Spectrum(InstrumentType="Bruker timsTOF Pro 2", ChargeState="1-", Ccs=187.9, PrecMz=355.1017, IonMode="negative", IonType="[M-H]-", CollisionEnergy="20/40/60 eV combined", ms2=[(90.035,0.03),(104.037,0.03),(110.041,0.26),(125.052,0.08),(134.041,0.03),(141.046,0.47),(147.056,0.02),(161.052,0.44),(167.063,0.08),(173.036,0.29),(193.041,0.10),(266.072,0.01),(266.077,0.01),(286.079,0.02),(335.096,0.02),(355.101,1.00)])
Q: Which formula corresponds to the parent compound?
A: C18H14F2N4O2
Q: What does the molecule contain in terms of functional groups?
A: amide, benzene ring, pyrazole, aryl fluoride
Q: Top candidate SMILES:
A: Fc1ccc(NC(=O)c2cnn(-c3ccccc3F)c2)cc1NC(C)=O
Q: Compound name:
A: N-(3-acetamido-4-fluorophenyl)-1-(2-fluorophenyl)-1H-pyrazole-4-carboxamide
